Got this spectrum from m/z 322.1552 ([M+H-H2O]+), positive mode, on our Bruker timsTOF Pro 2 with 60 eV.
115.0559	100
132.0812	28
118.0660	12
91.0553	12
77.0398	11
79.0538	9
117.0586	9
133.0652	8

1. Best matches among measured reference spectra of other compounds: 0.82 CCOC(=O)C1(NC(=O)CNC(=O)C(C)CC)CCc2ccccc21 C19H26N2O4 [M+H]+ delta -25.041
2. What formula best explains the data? C19H21N3O3
3. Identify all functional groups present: amide, alcohol, urea, benzene ring
4. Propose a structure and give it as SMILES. O=C(CCNC(=O)NC1c2ccccc2CC1O)Nc1ccccc1
5. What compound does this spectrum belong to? 3-({[(1R,2S)-2-hydroxy-2,3-dihydro-1H-inden-1-yl]carbamoyl}amino)-N-phenylpropanamide
